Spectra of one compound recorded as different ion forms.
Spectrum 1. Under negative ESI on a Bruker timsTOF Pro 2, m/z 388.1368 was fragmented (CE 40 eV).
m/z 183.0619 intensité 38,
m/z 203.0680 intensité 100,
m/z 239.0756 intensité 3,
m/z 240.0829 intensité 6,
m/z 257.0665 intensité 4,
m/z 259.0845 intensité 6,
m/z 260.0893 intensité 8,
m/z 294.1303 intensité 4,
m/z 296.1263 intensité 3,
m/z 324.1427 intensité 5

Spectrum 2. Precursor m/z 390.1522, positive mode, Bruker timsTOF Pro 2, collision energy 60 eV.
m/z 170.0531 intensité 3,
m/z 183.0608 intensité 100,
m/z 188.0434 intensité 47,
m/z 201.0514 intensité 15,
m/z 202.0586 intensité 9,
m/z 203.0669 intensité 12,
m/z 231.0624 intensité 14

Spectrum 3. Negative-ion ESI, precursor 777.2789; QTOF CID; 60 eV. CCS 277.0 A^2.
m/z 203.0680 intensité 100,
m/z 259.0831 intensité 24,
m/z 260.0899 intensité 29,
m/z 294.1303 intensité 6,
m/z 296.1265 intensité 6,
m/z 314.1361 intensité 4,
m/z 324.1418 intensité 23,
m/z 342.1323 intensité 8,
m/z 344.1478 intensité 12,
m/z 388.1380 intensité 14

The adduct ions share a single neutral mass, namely 389.1441 from 388.1368 as [M-H]-, 389.1449 from 390.1522 as [M+H]+, 389.1431 from 777.2789 as [2M-H]-.
Question: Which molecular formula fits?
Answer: C21H21F2NO4
Question: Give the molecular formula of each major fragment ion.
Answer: from the [2M-H]- precursor, 314.1361 C19H18F2NO-, 294.1303 C19H17FNO-, 203.0680 C13H9F2-
Question: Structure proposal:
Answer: Cc1cc(F)ccc1-c1ccc(C(=O)N(CC(=O)O)C2CCOCC2)cc1F
